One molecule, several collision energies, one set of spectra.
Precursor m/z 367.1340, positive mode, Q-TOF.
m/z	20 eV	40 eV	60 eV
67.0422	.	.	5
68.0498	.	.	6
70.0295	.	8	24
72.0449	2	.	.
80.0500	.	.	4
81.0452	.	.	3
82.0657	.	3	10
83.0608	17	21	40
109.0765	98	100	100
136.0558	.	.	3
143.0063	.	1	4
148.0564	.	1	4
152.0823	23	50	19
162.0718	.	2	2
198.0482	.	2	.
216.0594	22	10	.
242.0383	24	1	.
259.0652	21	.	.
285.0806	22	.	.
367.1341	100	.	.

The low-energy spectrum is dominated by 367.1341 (C17H21ClFN4O2+), the high-energy spectrum by 109.0765 (C6H9N2+).
Adduct	[M+H]+
Fragments	285.0806 C13H15ClFN2O2+, 259.0652 C11H13ClFN2O2+, 242.0383 C11H10ClFNO2+, 216.0594 C10H12ClFNO+, 152.0823 C7H10N3O+, 109.0765 C6H9N2+, 83.0608 C4H7N2+, 70.0295 C3H4NO+
Formula	C17H20ClFN4O2
Smiles	CC(NC(=O)N1CCOC(c2ccc(F)cc2Cl)C1)c1cnn(C)c1
